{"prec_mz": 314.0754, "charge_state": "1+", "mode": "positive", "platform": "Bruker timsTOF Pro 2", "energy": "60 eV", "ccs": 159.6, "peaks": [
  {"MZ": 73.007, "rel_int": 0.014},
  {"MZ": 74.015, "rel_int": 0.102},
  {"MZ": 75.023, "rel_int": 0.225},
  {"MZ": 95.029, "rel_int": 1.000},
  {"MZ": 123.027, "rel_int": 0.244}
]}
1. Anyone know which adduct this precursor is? [M+H]+
2. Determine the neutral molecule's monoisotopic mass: 313.0674
3. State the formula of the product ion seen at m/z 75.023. C6H3+
4. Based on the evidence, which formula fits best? C13H10F3N3O3
5. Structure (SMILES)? Cn1ccnc(NC(=O)c2ccccc2OC(F)(F)F)c1=O
